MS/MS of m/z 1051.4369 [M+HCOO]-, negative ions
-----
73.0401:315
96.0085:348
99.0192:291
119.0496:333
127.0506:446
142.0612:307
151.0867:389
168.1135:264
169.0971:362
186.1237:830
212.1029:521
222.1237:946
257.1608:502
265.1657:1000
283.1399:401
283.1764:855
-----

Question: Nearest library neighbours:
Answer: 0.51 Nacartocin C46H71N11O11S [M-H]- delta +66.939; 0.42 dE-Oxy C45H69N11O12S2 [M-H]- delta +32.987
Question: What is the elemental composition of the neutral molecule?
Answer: C43H66N12O12S2
Question: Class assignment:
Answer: Amino acids, peptides, and analogues
Question: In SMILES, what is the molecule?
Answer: CCC(C)C1NC(=O)C(Cc2ccc(O)cc2)NC(=O)C(N)CSSCC(C(=O)N2CCCC2C(=O)NC(CC(C)C)C(=O)NCC(N)=O)NC(=O)C(CC(N)=O)NC(=O)C(CCC(N)=O)NC1=O
Question: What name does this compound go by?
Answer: oxystin
Question: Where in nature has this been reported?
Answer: Oxystelma esculentum
Question: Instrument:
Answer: Orbitrap ID-X
Question: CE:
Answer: 60% (normalized)
